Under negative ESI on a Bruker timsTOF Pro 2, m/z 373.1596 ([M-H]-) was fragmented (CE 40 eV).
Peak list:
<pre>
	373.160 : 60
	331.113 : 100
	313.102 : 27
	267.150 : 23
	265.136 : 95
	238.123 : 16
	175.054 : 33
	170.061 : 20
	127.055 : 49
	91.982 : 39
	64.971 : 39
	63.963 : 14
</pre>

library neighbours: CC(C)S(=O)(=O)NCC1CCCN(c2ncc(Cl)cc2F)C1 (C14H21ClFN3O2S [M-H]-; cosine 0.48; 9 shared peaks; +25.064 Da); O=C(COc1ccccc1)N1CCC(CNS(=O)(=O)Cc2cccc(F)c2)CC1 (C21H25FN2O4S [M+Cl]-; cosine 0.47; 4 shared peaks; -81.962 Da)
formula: C20H26N2O3S
rdbe: 9
smiles: C1CC(CNS(=O)(=O)C(C)C)CN(C(=O)c2cccc3ccccc23)C1
name: N-{[1-(naphthalene-1-carbonyl)piperidin-3-yl]methyl}propane-2-sulfonamide
